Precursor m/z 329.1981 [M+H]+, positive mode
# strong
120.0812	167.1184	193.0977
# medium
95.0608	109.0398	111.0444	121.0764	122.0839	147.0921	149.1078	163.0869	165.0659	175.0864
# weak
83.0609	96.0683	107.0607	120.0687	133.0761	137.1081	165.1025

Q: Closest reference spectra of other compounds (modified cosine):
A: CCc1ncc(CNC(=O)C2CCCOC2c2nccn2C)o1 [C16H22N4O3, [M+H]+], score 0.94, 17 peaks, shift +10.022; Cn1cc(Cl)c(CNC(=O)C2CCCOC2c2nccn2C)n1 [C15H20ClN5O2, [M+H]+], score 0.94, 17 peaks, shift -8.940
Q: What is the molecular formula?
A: C18H24N4O2
Q: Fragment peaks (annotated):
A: 193.0977 C10H13N2O2+; 167.1184 C9H15N2O+; 120.0812 C8H10N+
Q: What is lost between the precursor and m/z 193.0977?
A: C8H12N2
Q: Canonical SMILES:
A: Cc1cc(C)c(CNC(=O)C2CCCOC2c2nccn2C)cn1
Q: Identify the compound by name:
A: (2R,3R)-N-[(4,6-dimethylpyridin-3-yl)methyl]-2-(1-methyl-1H-imidazol-2-yl)oxane-3-carboxamide
Q: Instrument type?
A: Bruker timsTOF Pro 2
Q: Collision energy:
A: 40 eV
Q: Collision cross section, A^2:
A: 176.7
